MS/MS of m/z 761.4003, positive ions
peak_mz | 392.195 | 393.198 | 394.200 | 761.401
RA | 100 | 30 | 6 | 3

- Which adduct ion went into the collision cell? [2M+Na]+
- Molecular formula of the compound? C21H27N3O3
- Give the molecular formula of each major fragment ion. 392.195 C21H27N3NaO3+
- Instrument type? Bruker timsTOF Pro 2
- Collision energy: stepped 20/40/60 eV
- Collision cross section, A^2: 281.9
